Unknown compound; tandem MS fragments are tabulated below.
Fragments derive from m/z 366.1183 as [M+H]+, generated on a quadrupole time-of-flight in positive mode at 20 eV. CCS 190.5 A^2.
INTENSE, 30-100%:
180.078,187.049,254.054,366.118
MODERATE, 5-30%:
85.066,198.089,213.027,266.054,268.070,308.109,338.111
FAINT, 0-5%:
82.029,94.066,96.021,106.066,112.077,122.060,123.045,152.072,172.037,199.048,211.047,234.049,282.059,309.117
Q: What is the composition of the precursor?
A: C16H15F3N5O2+
Q: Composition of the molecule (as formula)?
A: C16H14F3N5O2
Q: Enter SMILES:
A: CC1(Cn2cc(-c3nc(-c4cccc(C(F)(F)F)c4)no3)nn2)COC1
Q: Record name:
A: 5-{1-[(3-methyloxetan-3-yl)methyl]-1H-1,2,3-triazol-4-yl}-3-[3-(trifluoromethyl)phenyl]-1,2,4-oxadiazole
